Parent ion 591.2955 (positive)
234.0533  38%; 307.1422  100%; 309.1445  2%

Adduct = [2M+Na]+
Formula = C17H20N2O2
Fragments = 307.1422 C17H20N2NaO2+, 234.0533 C13H9NNaO2+
Smiles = CCN(CC)C(=O)c1cc(-c2ccccc2)c(C)[nH]c1=O
Instrument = Bruker timsTOF Pro 2
Collision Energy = 40 eV
Ccs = 261.4
